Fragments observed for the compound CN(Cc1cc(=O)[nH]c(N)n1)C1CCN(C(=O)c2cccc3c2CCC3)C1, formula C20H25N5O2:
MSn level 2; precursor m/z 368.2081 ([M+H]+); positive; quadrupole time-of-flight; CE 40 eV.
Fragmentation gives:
strong (>30%): 145.065
medium (5-30%): 96.045 115.055 117.071 179.092 214.124
weak (<5%): 155.092 368.210
CCS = 186.3
